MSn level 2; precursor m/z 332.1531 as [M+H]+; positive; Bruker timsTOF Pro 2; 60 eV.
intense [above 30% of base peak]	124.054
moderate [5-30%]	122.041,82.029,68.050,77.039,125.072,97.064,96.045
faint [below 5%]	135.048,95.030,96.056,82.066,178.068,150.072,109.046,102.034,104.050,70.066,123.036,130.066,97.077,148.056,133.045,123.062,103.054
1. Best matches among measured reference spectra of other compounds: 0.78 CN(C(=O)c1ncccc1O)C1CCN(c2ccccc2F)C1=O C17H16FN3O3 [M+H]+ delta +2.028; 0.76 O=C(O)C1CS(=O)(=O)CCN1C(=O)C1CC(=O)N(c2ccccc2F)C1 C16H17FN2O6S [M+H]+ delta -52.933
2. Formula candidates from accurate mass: C10H20F3N5O4 (-2.8 ppm), C10H26ClN5O3S (+4.0 ppm), C16H18FN5O2 (+4.1 ppm); 43 CHNOPSFCl formulas within 10 ppm
3. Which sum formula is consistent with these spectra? C16H18FN5O2
4. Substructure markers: 109.046 = fluorobenzyl
5. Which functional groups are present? amide; lactam; benzene ring; aryl fluoride
6. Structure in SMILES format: CN(C(=O)Cc1cnnn1C)C1CCN(c2ccccc2F)C1=O
7. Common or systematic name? N-[1-(2-fluorophenyl)-2-oxopyrrolidin-3-yl]-N-methyl-2-(1-methyl-1H-1,2,3-triazol-5-yl)acetamide
